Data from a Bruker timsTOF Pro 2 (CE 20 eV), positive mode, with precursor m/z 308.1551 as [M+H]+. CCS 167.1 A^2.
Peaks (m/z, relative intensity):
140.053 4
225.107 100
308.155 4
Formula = C14H21N5OS
Smiles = CC(C)c1nc(CN2CCOCC2c2ncnn2C)cs1
Name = 3-(1-methyl-1H-1,2,4-triazol-5-yl)-4-{[2-(propan-2-yl)-1,3-thiazol-4-yl]methyl}morpholine
